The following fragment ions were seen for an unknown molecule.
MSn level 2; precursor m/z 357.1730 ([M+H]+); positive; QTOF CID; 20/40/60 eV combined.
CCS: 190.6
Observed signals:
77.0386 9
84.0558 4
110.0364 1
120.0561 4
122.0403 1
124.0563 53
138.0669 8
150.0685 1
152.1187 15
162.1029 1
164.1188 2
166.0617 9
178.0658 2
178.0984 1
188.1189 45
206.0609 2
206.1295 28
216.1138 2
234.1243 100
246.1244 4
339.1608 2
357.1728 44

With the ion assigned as [M+H]+, the free molecule has mass 357.1730 - 1.0073 = 356.1657.
Accurate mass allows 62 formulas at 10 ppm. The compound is C19H21FN4O2 (+2.4 ppm, 11 rings plus double bonds).
Fragment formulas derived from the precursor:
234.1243 C12H16N3O2+, loss of C7H6FN
166.0617 C7H8N3O2+, loss of C12H14FN
152.1187 C8H14N3+, loss of C11H8FNO2
124.0563 C7H7FN+, loss of C12H15N3O2
77.0386 C6H5+, loss of C13H17FN4O2; phenyl
Explained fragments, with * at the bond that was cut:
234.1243 *C(=O)CC(*)C(=O)Nc1cc(C2CCCC2)[nH]n1
152.1187 *Nc1cc(C2CCCC2)[nH]n1
124.0563 *CN(*)c1ccccc1F
77.0386 *c1ccccc1*
Annotation: O=C(Nc1cc(C2CCCC2)[nH]n1)C1CC(=O)N(c2ccccc2F)C1, C19H21FN4O2
